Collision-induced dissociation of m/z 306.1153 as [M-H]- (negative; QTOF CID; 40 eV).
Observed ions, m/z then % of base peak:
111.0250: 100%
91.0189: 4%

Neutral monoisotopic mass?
307.1220
Which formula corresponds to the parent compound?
C16H18FNO4
What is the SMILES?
O=C(O)C1CC1C(=O)N1CCC(Oc2ccc(F)cc2)CC1
